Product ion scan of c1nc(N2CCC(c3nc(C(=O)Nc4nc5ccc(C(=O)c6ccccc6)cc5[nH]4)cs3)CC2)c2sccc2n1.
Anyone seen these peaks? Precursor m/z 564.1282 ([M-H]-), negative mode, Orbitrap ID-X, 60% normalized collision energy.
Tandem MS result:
Peak	MZ	Relative intensity	annotation
1	236.082	68	C14H10N3O-
2	244.050	26
3	259.074	22
4	262.061	999	C15H8N3O2-
5	303.087	29
6	367.118	21
7	521.121	21
